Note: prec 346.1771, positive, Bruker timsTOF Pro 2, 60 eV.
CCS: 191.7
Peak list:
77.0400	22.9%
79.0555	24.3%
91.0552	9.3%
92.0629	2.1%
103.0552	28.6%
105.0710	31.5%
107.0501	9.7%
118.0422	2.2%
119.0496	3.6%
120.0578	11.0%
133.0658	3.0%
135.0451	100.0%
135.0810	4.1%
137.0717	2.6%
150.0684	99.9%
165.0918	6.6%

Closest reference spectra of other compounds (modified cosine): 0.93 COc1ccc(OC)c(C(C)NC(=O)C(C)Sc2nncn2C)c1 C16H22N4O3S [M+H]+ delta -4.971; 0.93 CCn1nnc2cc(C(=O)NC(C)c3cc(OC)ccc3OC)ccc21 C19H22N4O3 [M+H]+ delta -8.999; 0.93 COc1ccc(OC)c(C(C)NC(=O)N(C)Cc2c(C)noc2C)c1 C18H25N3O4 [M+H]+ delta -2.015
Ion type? [M+H]+
Possible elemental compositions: C15H24FN3O5 (-0.5 ppm), C18H23N3O4 (+2.8 ppm), C18H23F4NO (-5.1 ppm), C13H29FNO6P (-5.3 ppm); 48 CHNOPSFCl formulas within 10 ppm
Elemental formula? C18H23N3O4
Main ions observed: 150.0684 C7H8N3O+, 135.0451 C8H7O2+, 105.0710 C8H9+
Are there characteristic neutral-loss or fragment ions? 91.0552 = benzyl/tropylium; 77.0400 = phenyl
Resolved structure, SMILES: COc1ccc(OC)c(C(C)NC(=O)Cn2cc3c(n2)CCOC3)c1
